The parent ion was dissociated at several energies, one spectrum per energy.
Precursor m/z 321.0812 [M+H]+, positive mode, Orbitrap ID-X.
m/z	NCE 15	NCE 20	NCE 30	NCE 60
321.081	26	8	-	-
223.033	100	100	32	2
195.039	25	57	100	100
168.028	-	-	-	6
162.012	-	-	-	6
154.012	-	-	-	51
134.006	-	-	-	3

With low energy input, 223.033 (C10H8FN2OS+) is the prominent product ion; with high energy input, 195.039 (C9H8FN2S+) is.
Q: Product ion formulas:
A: 223.033 C10H8FN2OS+, 195.039 C9H8FN2S+, 154.012 C7H5FNS+
Q: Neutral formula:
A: C14H13FN4O2S
Q: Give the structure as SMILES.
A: Cc1cc(NC(=O)CN(C)c2nc3c(F)cccc3s2)no1
